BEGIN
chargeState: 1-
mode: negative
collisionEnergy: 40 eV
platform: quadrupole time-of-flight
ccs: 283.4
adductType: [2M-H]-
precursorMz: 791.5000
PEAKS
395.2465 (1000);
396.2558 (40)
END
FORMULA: C23H32N4O2
FRAGMENTS: 395.2465 C23H31N4O2-
NAME: N-{1-[(4-tert-butylphenyl)methyl]-1H-pyrazol-5-yl}-6-oxa-9-azaspiro[3.6]decane-9-carboxamide
SMILES: CC(C)(C)c1ccc(Cn2nccc2NC(=O)N2CCOCC3(CCC3)C2)cc1
